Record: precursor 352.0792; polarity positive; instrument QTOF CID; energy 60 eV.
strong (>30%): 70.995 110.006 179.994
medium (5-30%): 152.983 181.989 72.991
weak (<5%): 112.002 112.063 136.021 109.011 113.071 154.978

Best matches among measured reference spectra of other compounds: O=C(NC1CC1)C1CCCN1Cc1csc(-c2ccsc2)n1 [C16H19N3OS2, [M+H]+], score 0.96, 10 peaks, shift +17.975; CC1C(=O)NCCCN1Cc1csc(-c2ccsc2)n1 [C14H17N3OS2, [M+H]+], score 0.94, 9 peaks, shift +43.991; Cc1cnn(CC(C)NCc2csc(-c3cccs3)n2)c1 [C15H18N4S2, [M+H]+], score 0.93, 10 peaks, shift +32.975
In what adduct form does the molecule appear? [M+H]+
Elemental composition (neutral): C15H17N3O3S2
Determine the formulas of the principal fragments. 179.994 C8H6NS2+; 112.063 C5H8N2O+; 112.002 C4H2NO3+; 110.006 C5H4NS+
Suggested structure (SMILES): COC(=O)CC1C(=O)NCCN1Cc1csc(-c2ccsc2)n1
Identify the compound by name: methyl 2-(3-oxo-1-{[2-(thiophen-3-yl)-1,3-thiazol-4-yl]methyl}piperazin-2-yl)acetate
